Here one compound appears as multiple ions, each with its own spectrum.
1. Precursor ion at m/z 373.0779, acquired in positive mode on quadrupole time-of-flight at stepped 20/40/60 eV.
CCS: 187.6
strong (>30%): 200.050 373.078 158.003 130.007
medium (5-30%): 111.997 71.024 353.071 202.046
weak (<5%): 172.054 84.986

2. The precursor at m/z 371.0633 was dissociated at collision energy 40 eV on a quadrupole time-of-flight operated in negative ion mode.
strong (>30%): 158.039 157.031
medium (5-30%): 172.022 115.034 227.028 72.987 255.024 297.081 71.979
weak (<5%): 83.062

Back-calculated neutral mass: 372.0706 from 373.0779 as [M+H]+, 372.0706 from 371.0633 as [M-H]-.
Formula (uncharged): C14H14F2N4O4S. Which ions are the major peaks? from the [M-H]- precursor, 172.022 C7H4F2NO2-, 158.039 C5H8N3OS-. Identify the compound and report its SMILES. CCCn1c(O)nnc1SCC(=O)Nc1ccc2c(c1)OC(F)(F)O2.
